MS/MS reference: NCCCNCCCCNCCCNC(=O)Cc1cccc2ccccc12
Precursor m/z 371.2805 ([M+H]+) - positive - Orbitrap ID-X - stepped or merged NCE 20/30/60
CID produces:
(58.0650, 17%)
(72.0805, 7%)
(84.0805, 51%)
(112.1119, 84%)
(129.1383, 100%)
(141.0698, 63%)
(153.0695, 3%)
(170.0965, 4%)
(226.1229, 51%)
(297.1965, 42%)
(297.2347, 2%)
(371.2812, 26%)
